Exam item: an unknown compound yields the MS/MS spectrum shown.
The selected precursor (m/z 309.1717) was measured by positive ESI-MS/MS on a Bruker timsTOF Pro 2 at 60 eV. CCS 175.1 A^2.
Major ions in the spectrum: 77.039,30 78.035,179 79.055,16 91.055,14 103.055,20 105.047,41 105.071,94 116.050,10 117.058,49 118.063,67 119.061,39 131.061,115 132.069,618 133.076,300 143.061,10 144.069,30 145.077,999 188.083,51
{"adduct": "[M+H]+", "precursor_ion": "C18H21N4O+", "fragments": "188.083 C10H10N3O+, 145.077 C9H9N2+, 133.076 C8H9N2+, 132.069 C8H8N2+, 131.061 C8H7N2+, 119.061 C7H7N2+, 117.058 C8H7N+, 105.071 C8H9+", "diagnostic_ions": "77.039 = phenyl", "formula": "C18H20N4O", "smiles": "Cc1cccc(CNC(=O)NCCc2cn3ccccc3n2)c1"}
